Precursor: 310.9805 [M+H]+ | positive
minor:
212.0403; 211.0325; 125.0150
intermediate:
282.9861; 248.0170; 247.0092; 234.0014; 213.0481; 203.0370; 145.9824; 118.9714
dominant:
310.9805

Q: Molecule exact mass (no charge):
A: 309.9734
Q: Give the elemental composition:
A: C13H8Cl2N2OS
Q: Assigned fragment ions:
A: 282.9861 C12H9Cl2N2S+; 248.0170 C12H9ClN2S+; 247.0092 C12H8ClN2S+; 234.0014 C11H7ClN2S+; 213.0481 C12H9N2S+; 145.9824 C5H5ClNS+; 125.0150 C7H6Cl+; 118.9714 C4H4ClS+
Q: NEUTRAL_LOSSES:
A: CO (carbon monoxide) to 282.9861
Q: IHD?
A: 10
Q: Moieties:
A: lactam; benzene ring; thiophene; aryl chloride
Q: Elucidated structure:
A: O=C1CN=C(c2ccccc2Cl)c2cc(Cl)sc2N1
Q: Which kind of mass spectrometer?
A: Orbitrap ID-X
Q: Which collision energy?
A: stepped or merged NCE 20/45/60
